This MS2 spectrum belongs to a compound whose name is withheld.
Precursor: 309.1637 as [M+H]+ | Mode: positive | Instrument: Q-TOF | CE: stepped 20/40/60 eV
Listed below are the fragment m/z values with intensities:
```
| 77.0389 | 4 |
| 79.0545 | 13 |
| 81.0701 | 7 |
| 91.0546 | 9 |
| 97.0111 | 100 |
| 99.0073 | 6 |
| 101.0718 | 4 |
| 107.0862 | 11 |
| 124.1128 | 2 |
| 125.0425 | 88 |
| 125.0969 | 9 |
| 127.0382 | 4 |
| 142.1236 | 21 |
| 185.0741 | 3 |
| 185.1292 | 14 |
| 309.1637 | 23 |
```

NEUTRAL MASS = 308.1558
PRECURSOR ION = C16H25N2O2S+
FRAGMENTS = 142.1236 C8H16NO+, 125.0425 C7H9S+, 97.0111 C5H5S+
FORMULA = C16H24N2O2S
RDBE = 6
SMILES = CCC(NC(=O)NC1CCCC2OCCC12)c1cccs1
